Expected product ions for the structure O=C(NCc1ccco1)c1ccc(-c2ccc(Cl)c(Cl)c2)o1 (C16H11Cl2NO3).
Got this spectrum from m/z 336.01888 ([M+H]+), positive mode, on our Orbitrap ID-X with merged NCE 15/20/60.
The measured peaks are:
strong (>30%): 81.03329 [C5H5O+] 182.97630 [C9H5Cl2+] 238.96604 [C11H5Cl2O2+] 267.99255 [C12H8Cl2NO2+]
medium (5-30%): 53.03853 [C4H5+]
weak (<5%): 336.01868 [C16H12Cl2NO3+]
